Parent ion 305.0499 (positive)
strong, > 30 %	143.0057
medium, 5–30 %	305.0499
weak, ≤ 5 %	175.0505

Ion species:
[M+H]+
Neutral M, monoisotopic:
304.0415
Which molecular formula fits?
C15H10ClFN2O2
Annotate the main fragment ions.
175.0505 C9H7N2O2+; 143.0057 C7H5ClF+
What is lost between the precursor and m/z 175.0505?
C6H4ClF
Proposed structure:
O=c1ccc(-c2ccco2)nn1Cc1c(F)cccc1Cl
Instrument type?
Orbitrap ID-X
CE:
NCE 30
